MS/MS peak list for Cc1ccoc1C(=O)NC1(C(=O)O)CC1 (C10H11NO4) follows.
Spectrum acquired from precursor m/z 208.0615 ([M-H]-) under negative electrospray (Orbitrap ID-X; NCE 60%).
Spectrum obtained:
m/z 40.019 (5.3) 41.003 (78.9) 41.998 (32.9) 51.024 (3.6) 52.019 (10.4) 54.035 (3.1) 55.019 (100.0) 63.024 (78.1) 67.019 (4.3) 70.030 (3.1) 79.019 (5.5) 81.035 (51.9) 82.030 (3.4) 83.050 (3.1) 123.045 (3.2)
